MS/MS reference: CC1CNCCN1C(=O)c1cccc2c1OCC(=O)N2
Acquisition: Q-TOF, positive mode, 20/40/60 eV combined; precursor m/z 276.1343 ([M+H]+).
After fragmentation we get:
Mz = { 78.0346, 92.0502, 105.0342, 106.0297, 107.0136, 120.0454, 146.0248, 148.0404, 176.0353, 276.1351 };
rel = { 2.2, 2.2, 3.7, 6.8, 2.5, 2.9, 3.0, 20.6, 100.0, 12.8 };
